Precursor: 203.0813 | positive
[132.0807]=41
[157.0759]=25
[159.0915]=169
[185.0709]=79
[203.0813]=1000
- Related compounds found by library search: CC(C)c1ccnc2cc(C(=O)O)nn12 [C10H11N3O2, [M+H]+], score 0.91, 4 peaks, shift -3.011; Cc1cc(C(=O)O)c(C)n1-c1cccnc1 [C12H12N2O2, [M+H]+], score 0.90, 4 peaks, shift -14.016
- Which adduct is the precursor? [M+H]+
- Empirical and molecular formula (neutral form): C11H10N2O2
- Give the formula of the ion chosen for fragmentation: C11H11N2O2+
- Functional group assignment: carboxylic acid, benzene ring, pyrazole
- Enter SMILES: Cc1ccccc1-n1cc(C(=O)O)cn1
- Which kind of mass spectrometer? Orbitrap ID-X
- Collision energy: NCE 20
